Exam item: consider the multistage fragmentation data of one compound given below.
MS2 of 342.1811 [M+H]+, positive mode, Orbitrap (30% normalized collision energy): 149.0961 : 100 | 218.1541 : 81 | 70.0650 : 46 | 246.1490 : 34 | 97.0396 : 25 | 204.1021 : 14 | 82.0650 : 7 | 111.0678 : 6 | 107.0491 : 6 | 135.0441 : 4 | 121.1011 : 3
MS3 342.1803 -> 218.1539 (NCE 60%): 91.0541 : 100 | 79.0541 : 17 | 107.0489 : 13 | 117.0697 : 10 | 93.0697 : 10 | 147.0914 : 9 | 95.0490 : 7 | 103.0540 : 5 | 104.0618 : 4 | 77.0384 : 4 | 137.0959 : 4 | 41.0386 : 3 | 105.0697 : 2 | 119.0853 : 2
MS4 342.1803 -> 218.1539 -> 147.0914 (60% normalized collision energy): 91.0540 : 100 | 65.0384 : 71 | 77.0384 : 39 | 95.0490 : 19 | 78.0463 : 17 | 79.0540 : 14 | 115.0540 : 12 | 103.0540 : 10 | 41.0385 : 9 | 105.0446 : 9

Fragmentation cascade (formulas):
C19H24N3O3+ -(C5H4N2O2)-> C14H20NO+
Q: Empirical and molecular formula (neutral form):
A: C19H23N3O3
Q: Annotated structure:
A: CC(C)c1ccc(OCC(=O)N2CCC(Oc3ncccn3)C2)cc1
